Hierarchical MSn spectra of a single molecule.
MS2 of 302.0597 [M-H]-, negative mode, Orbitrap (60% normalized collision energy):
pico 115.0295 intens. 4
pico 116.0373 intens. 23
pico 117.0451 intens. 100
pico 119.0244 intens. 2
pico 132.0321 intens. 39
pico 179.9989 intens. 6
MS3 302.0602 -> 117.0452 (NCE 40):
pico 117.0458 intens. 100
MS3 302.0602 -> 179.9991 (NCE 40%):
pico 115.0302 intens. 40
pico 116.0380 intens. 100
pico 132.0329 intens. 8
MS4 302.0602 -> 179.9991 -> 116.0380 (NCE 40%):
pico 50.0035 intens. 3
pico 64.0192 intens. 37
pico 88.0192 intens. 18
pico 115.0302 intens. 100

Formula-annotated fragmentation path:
C14H12N3O3S- -(C7H7NO3S)-> C7H5N2-
C14H12N3O3S- -(C7H8NO)-> C7H4N2O2S- -(O2S)-> C7H4N2-
Q: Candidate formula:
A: C14H13N3O3S
Q: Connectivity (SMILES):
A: COc1ccccc1NS(=O)(=O)c1c[nH]c2ncccc12
Q: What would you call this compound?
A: N-(2-methoxyphenyl)-1H-pyrrolo[2,3-b]pyridine-3-sulfonamide
